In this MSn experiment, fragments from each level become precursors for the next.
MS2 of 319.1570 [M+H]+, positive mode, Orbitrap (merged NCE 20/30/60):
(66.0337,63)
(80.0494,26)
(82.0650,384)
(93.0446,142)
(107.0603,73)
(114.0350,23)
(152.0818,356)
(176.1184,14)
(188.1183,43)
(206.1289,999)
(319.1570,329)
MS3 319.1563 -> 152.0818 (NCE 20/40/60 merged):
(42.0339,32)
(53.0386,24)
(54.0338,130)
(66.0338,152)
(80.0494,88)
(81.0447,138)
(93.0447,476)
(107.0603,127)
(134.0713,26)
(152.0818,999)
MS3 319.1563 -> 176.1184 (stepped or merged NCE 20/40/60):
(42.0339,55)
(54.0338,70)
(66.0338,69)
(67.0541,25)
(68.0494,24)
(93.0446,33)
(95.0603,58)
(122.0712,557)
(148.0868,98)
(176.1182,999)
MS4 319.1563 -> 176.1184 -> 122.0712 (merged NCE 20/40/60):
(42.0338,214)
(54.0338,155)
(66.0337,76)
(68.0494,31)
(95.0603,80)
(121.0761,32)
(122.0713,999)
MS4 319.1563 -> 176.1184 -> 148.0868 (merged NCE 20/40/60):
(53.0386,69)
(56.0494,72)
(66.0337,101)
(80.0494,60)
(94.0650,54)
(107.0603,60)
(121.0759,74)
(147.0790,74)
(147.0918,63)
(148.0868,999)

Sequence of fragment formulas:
C16H20FN4O2+ -(C9H10FNO)-> C7H10N3O+
C16H20FN4O2+ -(C6H6FNO2)-> C10H14N3+ -(C4H6)-> C6H8N3+
C16H20FN4O2+ -(C6H6FNO2)-> C10H14N3+ -(C2H4)-> C8H10N3+
{"formula": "C16H19FN4O2", "smiles": "Cc1cc(N2CCC(Oc3ncccc3F)CC2)nc(CO)n1"}
